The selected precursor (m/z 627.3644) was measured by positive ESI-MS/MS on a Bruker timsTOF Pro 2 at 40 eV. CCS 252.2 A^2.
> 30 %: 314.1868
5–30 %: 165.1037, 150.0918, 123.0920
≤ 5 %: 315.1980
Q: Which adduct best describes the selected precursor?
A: [2M+H]+
Q: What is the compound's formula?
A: C18H23N3O2
Q: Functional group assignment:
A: amide; methoxy; benzene ring; pyrazole
Q: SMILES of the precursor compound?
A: C(C(=O)N1CCc2cc(OC)ccc21)C(C)c1c(C)n[nH]c1C
